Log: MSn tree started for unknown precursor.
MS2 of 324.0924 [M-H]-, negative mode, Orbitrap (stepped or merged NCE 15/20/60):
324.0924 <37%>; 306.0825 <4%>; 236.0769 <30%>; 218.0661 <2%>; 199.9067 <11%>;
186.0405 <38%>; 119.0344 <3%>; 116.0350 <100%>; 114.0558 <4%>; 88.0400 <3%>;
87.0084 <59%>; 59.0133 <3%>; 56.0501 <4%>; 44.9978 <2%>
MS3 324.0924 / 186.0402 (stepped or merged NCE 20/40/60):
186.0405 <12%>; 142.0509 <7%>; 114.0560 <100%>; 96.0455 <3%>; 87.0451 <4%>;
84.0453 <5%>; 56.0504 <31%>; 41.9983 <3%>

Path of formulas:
C11H18NO10-, minus C4H10O5 gives C7H8NO5-
{"formula": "C11H19NO10", "class": "Organic oxygen compounds > Organooxygen compounds > Carbohydrates and carbohydrate conjugates", "smiles": "O=C(CO)NC1C(O)CC(O)(C(=O)O)OC1C(O)C(O)CO", "name": "3,5-Dideoxy-5-((Hydroxyacetyl)amino)-D-glycero-D-galacto-2-nonulosonic Acid", "main_family": "Hominidae"}
